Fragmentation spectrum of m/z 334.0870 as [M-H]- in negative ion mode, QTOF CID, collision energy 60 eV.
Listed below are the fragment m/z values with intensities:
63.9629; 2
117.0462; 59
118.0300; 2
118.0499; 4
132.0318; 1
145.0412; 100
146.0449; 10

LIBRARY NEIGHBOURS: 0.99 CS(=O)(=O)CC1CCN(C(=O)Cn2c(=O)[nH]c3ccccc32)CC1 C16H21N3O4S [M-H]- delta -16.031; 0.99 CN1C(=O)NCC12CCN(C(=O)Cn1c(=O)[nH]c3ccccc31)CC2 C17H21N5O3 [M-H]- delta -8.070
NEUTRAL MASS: 335.0940
FORMULA: C15H17N3O4S
FRAGMENTS: 145.0412 C8H5N2O-; 117.0462 C7H5N2-
SMILES: O=C(Cn1c(=O)[nH]c2ccccc21)N1CC2CCS(=O)(=O)C2C1
